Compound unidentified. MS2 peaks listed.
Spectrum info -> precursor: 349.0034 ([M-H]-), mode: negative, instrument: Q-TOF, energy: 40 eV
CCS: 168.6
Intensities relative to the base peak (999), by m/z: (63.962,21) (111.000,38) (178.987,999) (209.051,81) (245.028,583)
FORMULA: C13H10ClF3N2O2S
SMILES: O=S(=O)(NCc1ccccn1)c1ccc(Cl)cc1C(F)(F)F
